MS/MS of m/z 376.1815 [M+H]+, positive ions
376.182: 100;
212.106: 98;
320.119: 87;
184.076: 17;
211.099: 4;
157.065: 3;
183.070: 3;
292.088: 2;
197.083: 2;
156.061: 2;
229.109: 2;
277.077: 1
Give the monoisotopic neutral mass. 375.1729
Possible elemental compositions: C15H26FN5O3S (+0.5 ppm), C23H22FN3O (-1.2 ppm), C13H28F2N3O5P (+2.0 ppm), C18H25N5O2S (+3.5 ppm), C13H23F2N9S (-6.1 ppm); 71 CHNOPSFCl formulas within 10 ppm
Composition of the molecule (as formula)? C18H25N5O2S
Parent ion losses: C4H8 (butene) to 320.119
Substructure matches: sulfonamide; benzene ring; imidazole; pyrazole
Structure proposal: CCn1c(-c2cnn(C(C)(C)C)c2)nc2cc(S(=O)(=O)N(C)C)ccc21
What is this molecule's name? 2-(1-tert-butyl-1H-pyrazol-4-yl)-1-ethyl-N,N-dimethyl-1H-1,3-benzodiazole-5-sulfonamide
Instrument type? Bruker timsTOF Pro 2
CE: stepped 20/40/60 eV
Collision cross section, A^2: 199.6
